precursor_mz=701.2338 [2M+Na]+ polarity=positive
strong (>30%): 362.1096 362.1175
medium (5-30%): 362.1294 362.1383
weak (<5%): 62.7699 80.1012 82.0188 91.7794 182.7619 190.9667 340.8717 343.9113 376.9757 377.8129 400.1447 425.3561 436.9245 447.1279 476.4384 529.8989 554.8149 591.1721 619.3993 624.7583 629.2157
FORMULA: C18H17N3O4
SMILES: CCn1cc(C(=O)Nc2ccc3oc(C(=O)O)cc3c2)c(C2CC2)n1
INSTRUMENT: Bruker timsTOF Pro 2
COLLISION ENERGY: 20/40/60 eV combined
CCS: 258.3
